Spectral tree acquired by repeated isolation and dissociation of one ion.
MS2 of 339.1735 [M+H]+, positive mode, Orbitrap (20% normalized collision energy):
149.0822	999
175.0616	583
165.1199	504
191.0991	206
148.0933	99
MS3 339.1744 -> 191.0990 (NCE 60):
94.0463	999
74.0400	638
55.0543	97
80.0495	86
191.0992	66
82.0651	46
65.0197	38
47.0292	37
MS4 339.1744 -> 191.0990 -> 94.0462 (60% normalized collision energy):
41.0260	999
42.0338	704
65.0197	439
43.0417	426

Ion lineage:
C15H21F2N6O+ -(C7H8N4)-> C8H13F2N2O+ -(C5H7NO)-> C3H6F2N+
Neutral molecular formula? C15H20F2N6O. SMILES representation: Cc1cc2nccc(NC(=O)NC3CCN(CC(F)F)CC3)n2n1. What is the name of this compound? 1-[1-(2,2-difluoroethyl)piperidin-4-yl]-3-{2-methylpyrazolo[1,5-a]pyrimidin-7-yl}urea.
